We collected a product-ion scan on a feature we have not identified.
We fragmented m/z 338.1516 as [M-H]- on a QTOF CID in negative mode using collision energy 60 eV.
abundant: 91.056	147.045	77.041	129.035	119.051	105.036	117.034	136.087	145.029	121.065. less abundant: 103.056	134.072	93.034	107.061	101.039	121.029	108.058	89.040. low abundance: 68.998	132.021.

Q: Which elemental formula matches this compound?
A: C19H21N3O3
Q: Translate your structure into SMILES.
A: Cn1nc2c(c1NC(=O)C1CC1c1ccc3c(c1)OCCO3)CCC2
